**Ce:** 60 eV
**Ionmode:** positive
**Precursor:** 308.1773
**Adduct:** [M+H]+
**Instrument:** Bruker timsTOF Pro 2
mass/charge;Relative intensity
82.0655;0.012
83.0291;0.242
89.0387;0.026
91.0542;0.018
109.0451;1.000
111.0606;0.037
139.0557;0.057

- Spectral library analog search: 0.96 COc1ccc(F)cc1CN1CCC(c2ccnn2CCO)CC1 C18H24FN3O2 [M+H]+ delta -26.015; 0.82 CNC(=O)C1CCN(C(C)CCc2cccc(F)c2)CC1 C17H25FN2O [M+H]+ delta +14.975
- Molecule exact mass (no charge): 307.1696
- Which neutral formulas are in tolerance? C18H26ClNO (-0.9 ppm), C16H22FN3O2 (+1.4 ppm), C13H23F2N3O3 (-2.4 ppm), C15H27ClFNO2 (-4.6 ppm), C11H22F5N3O (+5.6 ppm); 15 CHNOPSFCl formulas within 10 ppm
- Based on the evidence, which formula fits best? C16H22FN3O2
- What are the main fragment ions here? 139.0557 C8H8FO+, 111.0606 C7H8F+, 109.0451 C7H6F+, 83.0291 C5H4F+
- RDB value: 7
- Key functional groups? methoxy; tertiary amine; urea; benzene ring; piperidine; aryl fluoride
- Name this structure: 1-{1-[(5-fluoro-2-methoxyphenyl)methyl]piperidin-4-yl}imidazolidin-2-one
- Annotation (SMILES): C1(=O)NCCN1C1CCN(Cc2cc(F)ccc2OC)CC1
